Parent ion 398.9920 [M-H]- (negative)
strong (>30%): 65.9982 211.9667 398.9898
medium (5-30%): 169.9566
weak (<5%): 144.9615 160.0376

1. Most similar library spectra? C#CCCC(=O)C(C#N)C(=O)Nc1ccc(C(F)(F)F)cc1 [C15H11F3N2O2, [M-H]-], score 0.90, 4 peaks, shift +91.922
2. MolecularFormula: C17H9Cl2F3N2O2
3. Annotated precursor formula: C17H8Cl2F3N2O2-
4. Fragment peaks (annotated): 211.9667 C9H4Cl2NO-, 65.9982 C3NO-
5. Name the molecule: TPC2-A1-N
6. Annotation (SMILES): N#CC(C(=O)Nc1ccc(C(F)(F)F)cc1)=C(O)c1cc(Cl)cc(Cl)c1
7. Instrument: Orbitrap ID-X, MSn scans merged into one pseudo-MS2
8. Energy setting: stepped or merged NCE 20/40/45/60
